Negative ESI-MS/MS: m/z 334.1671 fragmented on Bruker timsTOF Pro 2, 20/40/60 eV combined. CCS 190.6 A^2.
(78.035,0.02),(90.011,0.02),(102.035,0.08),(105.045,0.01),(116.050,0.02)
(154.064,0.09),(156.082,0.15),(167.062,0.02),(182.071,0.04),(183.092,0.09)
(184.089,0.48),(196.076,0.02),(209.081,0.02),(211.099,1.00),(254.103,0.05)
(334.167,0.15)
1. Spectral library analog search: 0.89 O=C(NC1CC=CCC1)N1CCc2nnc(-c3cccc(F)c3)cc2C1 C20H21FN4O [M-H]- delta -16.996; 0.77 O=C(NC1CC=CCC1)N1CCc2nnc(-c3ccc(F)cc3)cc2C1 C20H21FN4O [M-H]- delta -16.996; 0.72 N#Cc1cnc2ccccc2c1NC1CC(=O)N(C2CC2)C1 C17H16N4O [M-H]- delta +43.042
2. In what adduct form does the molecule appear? [M-H]-
3. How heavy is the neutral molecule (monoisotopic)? 335.1746
4. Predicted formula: C19H21N5O
5. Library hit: N-(cyclohex-3-en-1-yl)-3-(pyridin-4-yl)-5H,6H,7H,8H-pyrido[4,3-c]pyridazine-6-carboxamide
6. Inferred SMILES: O=C(NC1CC=CCC1)N1CCc2nnc(-c3ccncc3)cc2C1
